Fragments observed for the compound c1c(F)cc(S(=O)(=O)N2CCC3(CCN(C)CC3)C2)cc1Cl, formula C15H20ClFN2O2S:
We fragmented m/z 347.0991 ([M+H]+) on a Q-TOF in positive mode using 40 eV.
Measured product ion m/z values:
strong (>30%): 112.112 347.100
medium (5-30%): 83.074 96.081 110.097 123.104 153.139
weak (<5%): 82.066 95.073 122.097 125.107 126.116 126.128
Ion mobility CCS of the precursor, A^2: 183.7
